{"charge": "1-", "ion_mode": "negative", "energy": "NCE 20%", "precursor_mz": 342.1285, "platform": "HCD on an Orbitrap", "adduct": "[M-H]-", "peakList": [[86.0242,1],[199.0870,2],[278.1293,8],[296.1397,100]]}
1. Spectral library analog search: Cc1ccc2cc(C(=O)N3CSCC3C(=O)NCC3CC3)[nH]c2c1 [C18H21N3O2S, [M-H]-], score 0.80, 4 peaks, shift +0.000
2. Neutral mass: 343.1354
3. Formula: C18H21N3O2S
4. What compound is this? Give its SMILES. Cc1cccc2cc(C(=O)N3CSCC3C(=O)NCC3CC3)[nH]c12
